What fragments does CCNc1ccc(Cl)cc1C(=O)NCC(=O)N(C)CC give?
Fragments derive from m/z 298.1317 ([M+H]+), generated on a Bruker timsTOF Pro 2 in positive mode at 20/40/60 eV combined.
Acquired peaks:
strong (>30%): 164.0273 [C9H7ClN+] 182.0381 [C9H9ClNO+]
medium (5-30%): 128.0502 [C9H6N+] 129.0574 [C9H7N+] 140.0269 [C7H7ClN+] 211.0644 [C10H12ClN2O+] 239.0595 [C11H12ClN2O2+]
CCS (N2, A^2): 171.9
